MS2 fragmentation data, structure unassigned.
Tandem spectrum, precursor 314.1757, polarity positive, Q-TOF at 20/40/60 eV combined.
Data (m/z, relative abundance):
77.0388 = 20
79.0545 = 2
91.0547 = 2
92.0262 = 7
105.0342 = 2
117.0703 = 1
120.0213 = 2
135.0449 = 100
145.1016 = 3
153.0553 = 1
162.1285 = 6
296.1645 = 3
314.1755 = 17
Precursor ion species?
[M+H]+
Predicted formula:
C19H23NO3
Give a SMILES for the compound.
c1ccccc1CC(C)(CO)CNC(=O)c1ccccc1OC
